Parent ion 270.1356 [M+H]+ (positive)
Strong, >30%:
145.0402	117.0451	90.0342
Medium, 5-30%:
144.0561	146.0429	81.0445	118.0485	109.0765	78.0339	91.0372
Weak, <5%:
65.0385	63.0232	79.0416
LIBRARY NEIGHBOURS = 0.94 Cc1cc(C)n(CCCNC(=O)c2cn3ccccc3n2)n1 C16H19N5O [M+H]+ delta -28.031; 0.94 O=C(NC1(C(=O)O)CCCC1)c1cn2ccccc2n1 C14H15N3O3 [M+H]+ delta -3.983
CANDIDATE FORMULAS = C6H17ClFN9 (+1.4 ppm), C14H15N5O (+2.5 ppm), C10H20FNO6 (+3.2 ppm), C13H20ClN3O (-4.3 ppm); 15 CHNOPSFCl formulas within 10 ppm
FORMULA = C14H15N5O
PRECURSOR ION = C14H16N5O+
FRAGMENTS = 145.0402 C8H5N2O+, 144.0561 C8H6N3+, 117.0451 C7H5N2+, 109.0765 C6H9N2+, 90.0342 C6H4N+, 81.0445 C4H5N2+, 78.0339 C5H4N+
RDBE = 10
GROUPS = amide; pyridine; imidazole; pyrazole
SMILES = O=C(NCCCn1cccn1)c1cn2ccccc2n1
INSTRUMENT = Bruker timsTOF Pro 2
COLLISION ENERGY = 60 eV
CCS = 161.2
